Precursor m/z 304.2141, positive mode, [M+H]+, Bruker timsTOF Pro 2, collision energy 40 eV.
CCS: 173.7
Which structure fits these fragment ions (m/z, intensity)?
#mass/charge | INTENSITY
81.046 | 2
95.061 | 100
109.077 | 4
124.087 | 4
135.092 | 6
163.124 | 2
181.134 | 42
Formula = C16H25N5O
Smiles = CCn1nccc1C1OCCCC1CNCc1n[nH]cc1C
